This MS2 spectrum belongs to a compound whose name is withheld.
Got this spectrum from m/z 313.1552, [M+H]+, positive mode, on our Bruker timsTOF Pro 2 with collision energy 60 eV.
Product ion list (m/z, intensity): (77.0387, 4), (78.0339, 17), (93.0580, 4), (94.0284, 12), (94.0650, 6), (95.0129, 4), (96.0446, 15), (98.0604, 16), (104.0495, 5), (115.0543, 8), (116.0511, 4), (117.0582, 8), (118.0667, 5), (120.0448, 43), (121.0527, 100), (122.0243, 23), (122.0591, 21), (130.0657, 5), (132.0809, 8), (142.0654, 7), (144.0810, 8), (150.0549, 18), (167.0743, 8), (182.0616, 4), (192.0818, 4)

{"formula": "C18H20N2O3", "smiles": "C1c2ccccc2N(C(=O)c2ccc(=O)n(CCOC)c2)C1C"}
